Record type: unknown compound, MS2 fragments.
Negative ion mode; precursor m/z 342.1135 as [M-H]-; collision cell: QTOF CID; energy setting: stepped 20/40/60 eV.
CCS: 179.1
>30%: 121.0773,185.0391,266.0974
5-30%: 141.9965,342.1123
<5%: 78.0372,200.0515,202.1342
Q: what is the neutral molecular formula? C14H21N3O5S
Structure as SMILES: COCC1(C(=O)O)CCCN1S(=O)(=O)c1ccc(N(C)C)nc1
